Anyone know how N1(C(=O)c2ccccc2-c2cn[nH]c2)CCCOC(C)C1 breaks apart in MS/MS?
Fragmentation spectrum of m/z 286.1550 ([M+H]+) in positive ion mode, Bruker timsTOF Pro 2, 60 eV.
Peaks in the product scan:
89.039|71 <C7H5+> / 99.022|2 / 115.055|12 / 116.050|100 <C8H6N+> /
126.035|12 <C9H4N+> / 142.053|15 <C9H6N2+> / 143.060|7 <C9H7N2+> / 144.045|3 <C9H6NO+> /
153.045|52 <C10H5N2+> / 154.044|7 / 171.055|4 <C10H7N2O+>
Collision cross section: 163.6
